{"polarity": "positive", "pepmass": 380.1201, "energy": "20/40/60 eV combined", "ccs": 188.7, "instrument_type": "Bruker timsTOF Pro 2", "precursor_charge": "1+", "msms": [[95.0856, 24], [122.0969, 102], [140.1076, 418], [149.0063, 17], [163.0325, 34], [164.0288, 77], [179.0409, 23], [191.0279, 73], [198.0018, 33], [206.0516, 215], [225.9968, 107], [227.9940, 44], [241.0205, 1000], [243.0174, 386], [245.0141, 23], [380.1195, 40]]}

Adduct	[M+H]+
Formula	C18H22ClN3O2S
Name	N-[4-(3-chloro-4-methoxyphenyl)-1,3-thiazol-2-yl]-3-(piperidin-4-yl)propanamide
Smiles	COc1ccc(-c2csc(NC(=O)CCC3CCNCC3)n2)cc1Cl
